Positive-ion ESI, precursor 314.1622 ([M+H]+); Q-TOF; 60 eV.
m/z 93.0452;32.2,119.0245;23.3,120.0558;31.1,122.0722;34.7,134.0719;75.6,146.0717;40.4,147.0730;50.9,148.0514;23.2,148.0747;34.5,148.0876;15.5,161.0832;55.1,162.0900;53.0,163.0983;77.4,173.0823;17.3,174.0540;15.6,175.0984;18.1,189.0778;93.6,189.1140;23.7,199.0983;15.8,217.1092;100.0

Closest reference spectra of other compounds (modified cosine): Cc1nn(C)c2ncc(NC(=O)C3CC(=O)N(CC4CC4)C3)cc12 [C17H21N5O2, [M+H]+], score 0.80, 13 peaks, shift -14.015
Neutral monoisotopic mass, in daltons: 313.1539
MolecularFormula: C16H19N5O2
Contained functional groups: amide, lactam, pyridine, pyrazole
Putative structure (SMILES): C1CC1N1CC(C(=O)Nc2cnc3c(c2)c(C)nn3C)CC1=O
